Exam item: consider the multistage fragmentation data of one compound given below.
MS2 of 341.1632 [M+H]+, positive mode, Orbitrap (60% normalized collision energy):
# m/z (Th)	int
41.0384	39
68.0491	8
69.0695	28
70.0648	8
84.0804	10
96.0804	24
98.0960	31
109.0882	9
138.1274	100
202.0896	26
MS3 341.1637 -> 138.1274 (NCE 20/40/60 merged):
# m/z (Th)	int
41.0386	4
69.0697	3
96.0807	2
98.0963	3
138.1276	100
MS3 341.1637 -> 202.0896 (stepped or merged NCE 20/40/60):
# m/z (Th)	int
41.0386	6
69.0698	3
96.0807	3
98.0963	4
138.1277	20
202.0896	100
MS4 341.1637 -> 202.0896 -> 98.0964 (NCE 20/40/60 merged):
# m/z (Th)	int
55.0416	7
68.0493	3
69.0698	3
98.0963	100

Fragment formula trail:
C15H25N4O3S+ -(C6H9N3O)-> C9H16NO2S+ -(C3H4O2S)-> C6H12N+
Deduce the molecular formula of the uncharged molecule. C15H24N4O3S. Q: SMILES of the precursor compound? COc1nccnc1N(C)CC1CCN(S(=O)(=O)C2CC2)CC1.
